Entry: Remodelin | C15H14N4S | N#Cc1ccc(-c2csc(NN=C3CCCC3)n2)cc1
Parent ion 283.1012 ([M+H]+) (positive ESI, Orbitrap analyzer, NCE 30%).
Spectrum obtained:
82.0648 32 C5H8N+
83.0726 34 C5H9N+
84.0804 100 C5H10N+
114.0369 6
159.0134 7 C9H5NS+
173.0168 2 C9H5N2S+
200.0275 35 C10H6N3S+
201.0353 14 C10H7N3S+
202.0432 10 C10H8N3S+
224.1183 3
237.1135 2
283.1013 3 C15H15N4S+
